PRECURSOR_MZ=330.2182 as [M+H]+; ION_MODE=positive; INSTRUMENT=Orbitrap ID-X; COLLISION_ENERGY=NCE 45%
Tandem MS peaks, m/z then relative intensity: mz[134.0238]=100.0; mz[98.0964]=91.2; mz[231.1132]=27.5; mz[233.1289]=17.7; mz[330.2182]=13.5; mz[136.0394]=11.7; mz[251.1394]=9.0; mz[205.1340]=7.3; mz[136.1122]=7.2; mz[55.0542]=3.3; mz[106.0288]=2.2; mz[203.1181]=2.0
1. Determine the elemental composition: C19H27N3O2
2. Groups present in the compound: amide; pyridine
3. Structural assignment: O=C(c1cncc(C(=O)N2CCCCCC2)c1)N1CCCCCC1
